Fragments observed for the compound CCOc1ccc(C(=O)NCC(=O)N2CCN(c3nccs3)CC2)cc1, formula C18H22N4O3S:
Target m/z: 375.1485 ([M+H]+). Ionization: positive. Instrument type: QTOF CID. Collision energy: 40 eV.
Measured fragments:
strong (>30%): 121.029 149.060 170.076
medium (5-30%): 127.033
weak (<5%): 93.034 172.072
